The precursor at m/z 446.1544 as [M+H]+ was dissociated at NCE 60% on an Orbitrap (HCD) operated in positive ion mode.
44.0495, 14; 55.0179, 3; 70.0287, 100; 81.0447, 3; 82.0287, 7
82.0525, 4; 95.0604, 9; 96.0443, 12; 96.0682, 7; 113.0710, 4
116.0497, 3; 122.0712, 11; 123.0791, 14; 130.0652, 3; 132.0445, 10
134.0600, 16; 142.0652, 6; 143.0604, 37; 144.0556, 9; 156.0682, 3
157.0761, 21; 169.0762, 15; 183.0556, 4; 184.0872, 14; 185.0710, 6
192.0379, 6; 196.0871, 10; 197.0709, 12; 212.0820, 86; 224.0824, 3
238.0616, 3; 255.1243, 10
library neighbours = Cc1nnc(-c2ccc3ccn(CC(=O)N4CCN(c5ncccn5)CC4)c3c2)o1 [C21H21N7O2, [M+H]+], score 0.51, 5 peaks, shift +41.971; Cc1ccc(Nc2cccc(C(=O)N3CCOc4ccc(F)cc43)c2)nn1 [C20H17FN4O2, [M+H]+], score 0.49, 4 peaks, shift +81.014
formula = C20H18F3N7O2
fragments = 212.0820 C12H10N3O+, 184.0872 C11H10N3+, 143.0604 C9H7N2+, 134.0600 C8H8NO+, 44.0495 C2H6N+
groups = secondary amine; benzene ring; indole; pyrazole; pyrimidine; trifluoromethyl
name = Acrizanib
smiles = CNCc1cc(Oc2ccc3c(ccn3C(=O)Nc3cc(C(F)(F)F)n(C)n3)c2)ncn1
